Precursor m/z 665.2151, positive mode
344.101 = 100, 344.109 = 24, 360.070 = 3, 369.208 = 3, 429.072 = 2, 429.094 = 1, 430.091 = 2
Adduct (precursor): [2M+Na]+
Which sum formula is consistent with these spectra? C15H16FN3O4
IHD? 9
MS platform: Bruker timsTOF Pro 2
Which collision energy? 20 eV
Collision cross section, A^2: 241.6
